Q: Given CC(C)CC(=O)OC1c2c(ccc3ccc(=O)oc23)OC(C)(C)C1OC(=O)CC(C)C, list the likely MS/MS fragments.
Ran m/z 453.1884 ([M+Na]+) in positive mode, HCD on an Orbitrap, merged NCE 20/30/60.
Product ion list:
[
#1 peak_mz=57.0697 | int=23 | assignment=C4H9+
#2 peak_mz=85.0647 | int=5 | assignment=C5H9O+
#3 peak_mz=163.0390 | int=4 | assignment=C9H7O3+
#4 peak_mz=171.0807 | int=5 | assignment=C12H11O+
#5 peak_mz=175.0392 | int=48 | assignment=C10H7O3+
#6 peak_mz=217.0857 | int=7 | assignment=C13H13O3+
#7 peak_mz=227.0706 | int=30 | assignment=C14H11O3+
#8 peak_mz=245.0810 | int=86 | assignment=C14H13O4+
#9 peak_mz=251.0681 | int=12 | assignment=C14H12NaO3+
#10 peak_mz=329.1390 | int=6 | assignment=C19H21O5+
#11 peak_mz=351.1207 | int=45 | assignment=C19H20NaO5+
#12 peak_mz=453.1890 | int=100 | assignment=C24H30NaO7+
]
